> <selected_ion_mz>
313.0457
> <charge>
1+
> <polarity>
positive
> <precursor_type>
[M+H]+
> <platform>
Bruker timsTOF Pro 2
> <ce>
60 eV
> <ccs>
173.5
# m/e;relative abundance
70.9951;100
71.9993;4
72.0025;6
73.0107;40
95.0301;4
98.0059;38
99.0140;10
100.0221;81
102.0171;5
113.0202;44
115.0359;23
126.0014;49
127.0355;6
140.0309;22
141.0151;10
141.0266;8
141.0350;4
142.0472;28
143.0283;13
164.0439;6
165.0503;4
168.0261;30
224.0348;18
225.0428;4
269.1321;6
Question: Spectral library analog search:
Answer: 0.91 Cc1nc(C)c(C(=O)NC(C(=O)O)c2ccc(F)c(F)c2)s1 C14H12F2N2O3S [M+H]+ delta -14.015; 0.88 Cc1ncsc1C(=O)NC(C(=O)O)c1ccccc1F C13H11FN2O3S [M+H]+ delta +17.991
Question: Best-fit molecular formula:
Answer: C13H10F2N2O3S
Question: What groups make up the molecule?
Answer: carboxylic acid, amide, benzene ring, thiazole, aryl fluoride
Question: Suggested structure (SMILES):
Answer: Cc1ncsc1C(=O)NC(C(=O)O)c1ccc(F)c(F)c1
Question: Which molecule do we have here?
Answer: 2-(3,4-difluorophenyl)-2-[(4-methyl-1,3-thiazol-5-yl)formamido]acetic acid
